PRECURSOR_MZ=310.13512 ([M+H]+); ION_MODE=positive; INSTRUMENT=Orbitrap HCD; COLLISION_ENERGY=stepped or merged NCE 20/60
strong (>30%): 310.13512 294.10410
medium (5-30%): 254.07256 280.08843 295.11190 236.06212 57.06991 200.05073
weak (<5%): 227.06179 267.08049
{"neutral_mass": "309.1277", "precursor_ion": "C18H17FN3O+", "fragments": "295.11190 C17H14FN3O+; 294.10410 C17H13FN3O+; 280.08843 C16H11FN3O+; 254.07256 C14H9FN3O+; 236.06212 C14H7FN3+; 57.06991 C4H9+", "neutral_losses": "CH3 (a methyl radical) to 295.11190, C4H8 (butene) to 254.07256", "diagnostic_ions": "57.06991 = butyl cation", "formula": "C18H16FN3O", "rdbe": "12", "class": "Isoquinolones and derivatives", "groups": "benzene ring; pyridine; imidazole; aryl fluoride", "smiles": "c1cc2c(cc1F)c1c(=O)[nH]ccc1c1nc(C(C)(C)C)[nH]c21", "name": "Pyridone 6"}
